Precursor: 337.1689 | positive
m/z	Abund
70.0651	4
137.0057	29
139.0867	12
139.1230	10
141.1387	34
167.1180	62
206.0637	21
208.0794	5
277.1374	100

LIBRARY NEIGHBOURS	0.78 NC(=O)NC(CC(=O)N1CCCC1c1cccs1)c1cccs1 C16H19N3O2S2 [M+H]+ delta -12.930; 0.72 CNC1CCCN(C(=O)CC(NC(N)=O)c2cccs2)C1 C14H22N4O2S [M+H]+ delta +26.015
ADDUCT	[M+H]+
NEUTRAL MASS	336.1620
CANDIDATE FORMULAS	C16H24N4O2S (-1.1 ppm), C17H30Cl2O2 (-2.0 ppm), C17H25N2O3P (+4.0 ppm); 19 CHNOPSFCl formulas within 5 ppm
FORMULA	C16H24N4O2S
SMILES	C1CC(N2CCCC2)CN1C(=O)CC(NC(N)=O)c1cccs1
INSTRUMENT	Orbitrap ID-X
COLLISION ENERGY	NCE 30%
